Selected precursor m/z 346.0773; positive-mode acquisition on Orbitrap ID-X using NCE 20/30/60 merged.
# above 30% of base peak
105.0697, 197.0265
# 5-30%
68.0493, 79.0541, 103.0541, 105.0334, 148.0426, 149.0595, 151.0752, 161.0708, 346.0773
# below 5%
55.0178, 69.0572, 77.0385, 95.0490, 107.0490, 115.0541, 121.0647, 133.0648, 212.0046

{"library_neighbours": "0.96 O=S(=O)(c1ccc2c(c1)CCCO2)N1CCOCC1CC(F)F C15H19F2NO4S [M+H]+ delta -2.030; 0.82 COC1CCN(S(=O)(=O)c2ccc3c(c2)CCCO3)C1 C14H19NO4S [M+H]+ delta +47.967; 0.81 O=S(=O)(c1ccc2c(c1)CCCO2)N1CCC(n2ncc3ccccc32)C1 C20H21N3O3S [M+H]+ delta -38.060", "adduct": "[M+H]+", "neutral_mass": "345.0705", "formula": "C14H19NO5S2", "precursor_ion": "C14H20NO5S2+", "fragments": "197.0265 C9H9O3S+; 148.0426 C5H10NO2S+; 105.0697 C8H9+; 105.0334 C7H5O+; 103.0541 C8H7+; 79.0541 C6H7+; 68.0493 C4H6N+; 55.0178 C3H3O+", "smiles": "CS(=O)(=O)C1CCN(S(=O)(=O)c2ccc3c(c2)CCCO3)C1"}
